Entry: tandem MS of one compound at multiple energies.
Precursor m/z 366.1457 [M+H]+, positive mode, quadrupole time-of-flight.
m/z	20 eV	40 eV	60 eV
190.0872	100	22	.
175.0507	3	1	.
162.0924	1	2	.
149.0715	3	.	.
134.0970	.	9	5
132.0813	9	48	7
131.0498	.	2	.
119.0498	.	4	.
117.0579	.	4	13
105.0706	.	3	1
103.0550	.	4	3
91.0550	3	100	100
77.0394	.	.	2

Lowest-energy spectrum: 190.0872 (C11H12NO2+) on top. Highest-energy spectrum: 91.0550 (C7H7+) on top.
{"fragments": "190.0872 C11H12NO2+; 132.0813 C9H10N+; 117.0579 C8H7N+; 91.0550 C7H7+", "formula": "C20H19N3O4", "smiles": "COc1ccccc1-c1noc(C2OCC(=O)N(C)C2c2ccccc2)n1"}
